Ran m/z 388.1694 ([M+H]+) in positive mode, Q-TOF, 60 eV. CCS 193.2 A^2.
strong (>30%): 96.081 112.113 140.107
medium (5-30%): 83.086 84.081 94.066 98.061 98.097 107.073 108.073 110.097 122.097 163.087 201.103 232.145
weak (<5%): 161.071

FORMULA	C20H25N3O3S
GROUPS	amide, tertiary amine, aniline nitrogen, sulfonamide, benzene ring, piperidine
SMILES	CC1CC(C(=O)Nc2cccc(NS(=O)(=O)c3ccccc3)c2)CCN1C
NAME	(2S,4S)-N-(3-benzenesulfonamidophenyl)-1,2-dimethylpiperidine-4-carboxamide
